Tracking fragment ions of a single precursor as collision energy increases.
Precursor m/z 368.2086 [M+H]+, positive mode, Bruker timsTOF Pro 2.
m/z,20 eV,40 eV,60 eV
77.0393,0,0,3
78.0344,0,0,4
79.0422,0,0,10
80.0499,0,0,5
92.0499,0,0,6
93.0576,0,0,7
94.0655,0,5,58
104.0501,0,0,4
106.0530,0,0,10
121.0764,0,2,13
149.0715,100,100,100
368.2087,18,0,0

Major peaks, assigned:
149.0715 C8H9N2O+; 121.0764 C7H9N2+; 94.0655 C6H8N+
Which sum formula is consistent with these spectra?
C20H25N5O2
Compound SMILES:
Cc1ccnc(NC(=O)C2CCN(C(=O)c3ccc(N(C)C)nc3)CC2)c1
